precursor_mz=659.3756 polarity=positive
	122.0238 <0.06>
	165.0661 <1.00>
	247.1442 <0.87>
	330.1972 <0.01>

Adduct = [2M+H]+
Neutral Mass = 329.1852
Formula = C17H23N5O2
Rdbe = 9
Smiles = Cc1nncn1CCNC(=O)c1ccnc(OC2CCCCC2)c1
Instrument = Bruker timsTOF Pro 2
Collision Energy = 60 eV
Ccs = 248.8
